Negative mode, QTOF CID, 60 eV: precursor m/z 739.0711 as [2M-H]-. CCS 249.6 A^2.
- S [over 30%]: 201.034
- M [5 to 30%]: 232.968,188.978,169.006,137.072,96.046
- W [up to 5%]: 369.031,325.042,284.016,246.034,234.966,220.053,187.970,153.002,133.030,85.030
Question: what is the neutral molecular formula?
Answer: C15H15ClN2O5S
Question: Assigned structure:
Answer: Cc1noc(C2CC2)c1NS(=O)(=O)c1cc(Cl)cc(C(=O)O)c1C
